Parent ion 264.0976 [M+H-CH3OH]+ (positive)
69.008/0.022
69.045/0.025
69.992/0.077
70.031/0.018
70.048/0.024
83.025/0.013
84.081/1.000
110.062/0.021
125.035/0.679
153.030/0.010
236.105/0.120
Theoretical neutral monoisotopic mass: 295.1168. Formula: C13H17N3O5. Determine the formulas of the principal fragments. 236.105 C11H14N3O3+; 125.035 C5H5N2O2+; 84.081 C5H10N+; 69.992 C2NO2+. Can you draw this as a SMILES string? COC(=O)C1CCCCN1C(=O)C(=O)Nc1cc(C)on1. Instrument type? Bruker timsTOF Pro 2. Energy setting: 20/40/60 eV combined. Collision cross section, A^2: 152.6.
